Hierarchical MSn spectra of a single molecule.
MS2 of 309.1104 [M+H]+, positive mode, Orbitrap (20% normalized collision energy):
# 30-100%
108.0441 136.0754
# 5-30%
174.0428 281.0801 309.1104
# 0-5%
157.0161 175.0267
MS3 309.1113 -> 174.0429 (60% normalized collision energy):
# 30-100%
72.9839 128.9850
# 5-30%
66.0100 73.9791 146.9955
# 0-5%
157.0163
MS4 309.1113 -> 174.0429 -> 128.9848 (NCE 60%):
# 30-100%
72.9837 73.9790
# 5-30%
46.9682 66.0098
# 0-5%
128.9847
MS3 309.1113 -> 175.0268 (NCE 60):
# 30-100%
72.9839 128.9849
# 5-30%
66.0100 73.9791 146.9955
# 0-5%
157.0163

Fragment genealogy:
C14H18ClN4O2+ -(C8H9NO)-> C6H9ClN3O+ -(C2H7N)-> C4H2ClN2O+
formula	C14H17ClN4O2
name	4-CHLORO-N-[(2-ETHOXYPYRIDIN-3-YL)METHYL]-1-ETHYL-1H-PYRAZOLE-3-CARBOXAMIDE
smiles	CCOc1ncccc1CNC(=O)c1nn(CC)cc1Cl
